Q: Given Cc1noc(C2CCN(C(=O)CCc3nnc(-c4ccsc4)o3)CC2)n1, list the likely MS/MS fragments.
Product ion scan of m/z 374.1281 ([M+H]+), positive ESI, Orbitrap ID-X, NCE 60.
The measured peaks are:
136.0215 100
110.9898 31
109.0106 22
137.0167 21
207.0223 20
110.0058 18
165.0117 17
55.0178 11
153.0116 10
84.0807 6
151.0324 6
70.0286 6
